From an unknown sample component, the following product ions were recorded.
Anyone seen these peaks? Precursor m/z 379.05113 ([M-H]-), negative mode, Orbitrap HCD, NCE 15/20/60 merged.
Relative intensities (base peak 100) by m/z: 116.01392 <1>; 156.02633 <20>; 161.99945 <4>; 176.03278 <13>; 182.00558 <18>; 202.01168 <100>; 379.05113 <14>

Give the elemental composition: C15H10F6N2O3
Report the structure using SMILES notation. O=C(Nc1cc(C(F)(F)F)ccc1O)Nc1cc(C(F)(F)F)ccc1O
